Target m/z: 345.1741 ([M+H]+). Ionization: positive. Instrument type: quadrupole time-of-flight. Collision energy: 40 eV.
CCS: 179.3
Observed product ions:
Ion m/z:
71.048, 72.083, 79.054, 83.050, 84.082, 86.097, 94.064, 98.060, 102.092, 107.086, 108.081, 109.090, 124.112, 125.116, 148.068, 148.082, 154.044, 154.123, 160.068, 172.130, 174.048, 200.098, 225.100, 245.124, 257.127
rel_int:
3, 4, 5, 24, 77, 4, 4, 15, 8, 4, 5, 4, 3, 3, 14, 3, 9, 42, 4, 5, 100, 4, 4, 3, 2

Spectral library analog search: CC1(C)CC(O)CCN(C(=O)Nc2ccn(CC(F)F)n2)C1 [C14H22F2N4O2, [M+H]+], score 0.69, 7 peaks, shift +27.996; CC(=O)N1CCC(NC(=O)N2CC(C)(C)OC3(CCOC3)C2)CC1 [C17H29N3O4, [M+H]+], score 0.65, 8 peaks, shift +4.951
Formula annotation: C15H22F2N4O3
Key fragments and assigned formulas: 174.048 C6H6F2N3O+, 154.123 C9H16NO+, 148.068 C5H8F2N3+, 108.081 C7H10N+, 102.092 C5H12NO+, 98.060 C5H8NO+, 84.082 C5H10N+, 83.050 C5H7O+
Sum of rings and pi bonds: 6
What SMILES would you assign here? CC1(C)CN(C(=O)Nc2ccn(CC(F)F)n2)CC2(CCOC2)O1
